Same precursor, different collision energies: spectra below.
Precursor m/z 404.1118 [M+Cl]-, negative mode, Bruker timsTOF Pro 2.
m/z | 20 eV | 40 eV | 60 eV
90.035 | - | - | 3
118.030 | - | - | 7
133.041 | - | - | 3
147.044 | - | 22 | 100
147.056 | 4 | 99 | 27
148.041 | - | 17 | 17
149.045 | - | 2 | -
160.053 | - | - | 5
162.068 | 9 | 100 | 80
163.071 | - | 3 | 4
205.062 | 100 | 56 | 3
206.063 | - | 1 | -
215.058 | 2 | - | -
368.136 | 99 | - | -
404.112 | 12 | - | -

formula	C18H19N5O4
name	2-{3-[({[3-(furan-2-yl)-1-methyl-1H-pyrazol-5-yl]carbamoyl}amino)methyl]phenoxy}acetamide
smiles	Cn1nc(-c2ccco2)cc1NC(=O)NCc1cccc(OCC(N)=O)c1
